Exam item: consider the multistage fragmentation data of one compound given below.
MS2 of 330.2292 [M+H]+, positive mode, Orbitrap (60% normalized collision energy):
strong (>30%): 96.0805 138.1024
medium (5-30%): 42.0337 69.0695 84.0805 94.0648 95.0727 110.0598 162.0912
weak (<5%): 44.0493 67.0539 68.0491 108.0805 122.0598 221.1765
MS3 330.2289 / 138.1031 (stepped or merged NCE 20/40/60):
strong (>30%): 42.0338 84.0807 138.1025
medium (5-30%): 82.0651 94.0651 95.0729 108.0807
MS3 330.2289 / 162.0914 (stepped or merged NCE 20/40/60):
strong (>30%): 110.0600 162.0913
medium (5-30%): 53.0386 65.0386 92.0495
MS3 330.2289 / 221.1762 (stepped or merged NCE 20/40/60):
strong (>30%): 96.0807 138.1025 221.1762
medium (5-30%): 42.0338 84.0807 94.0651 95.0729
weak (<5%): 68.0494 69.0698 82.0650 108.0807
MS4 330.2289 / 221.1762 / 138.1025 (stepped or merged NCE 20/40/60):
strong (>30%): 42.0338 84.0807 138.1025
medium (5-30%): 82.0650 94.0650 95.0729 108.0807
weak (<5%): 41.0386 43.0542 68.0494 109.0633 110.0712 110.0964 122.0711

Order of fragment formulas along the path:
C18H28N5O+, minus C11H16N2O gives C7H12N3+
C18H28N5O+, minus C8H16N4 gives C10H12NO+
C18H28N5O+, minus C6H7NO gives C12H21N4+, minus C5H9N gives C7H12N3+
{"formula": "C18H27N5O", "smiles": "Cc1cccnc1OC1CCN(Cc2nnc(C(C)C)n2C)CC1"}
